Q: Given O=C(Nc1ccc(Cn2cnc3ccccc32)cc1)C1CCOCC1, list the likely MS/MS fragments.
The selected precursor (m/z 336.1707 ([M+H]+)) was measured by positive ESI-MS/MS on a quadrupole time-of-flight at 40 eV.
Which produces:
85.066 6
106.066 100
119.062 6
CCS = 193.9
